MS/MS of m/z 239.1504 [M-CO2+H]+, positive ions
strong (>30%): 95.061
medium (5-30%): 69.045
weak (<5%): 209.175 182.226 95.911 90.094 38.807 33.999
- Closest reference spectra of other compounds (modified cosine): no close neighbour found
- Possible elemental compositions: C12H18N4O4 (+0.5 ppm), C12H26O3S2 (+2.2 ppm), C14H25Cl2F (+4.3 ppm), C10H17F3N4O2 (+9.2 ppm); 19 CHNOPSFCl formulas within 10 ppm
- Neutral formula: C12H18N4O4
- Exercise: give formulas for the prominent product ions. 95.061 C5H7N2+; 69.045 C3H5N2+
- Detected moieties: carboxylic acid, amide, pyrazole
- Putative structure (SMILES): CC(NC(=O)CN(C)C(=O)C(C)n1cccn1)C(=O)O
- Instrument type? Bruker timsTOF Pro 2
- CE: 60 eV
- Collision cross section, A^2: 149.3
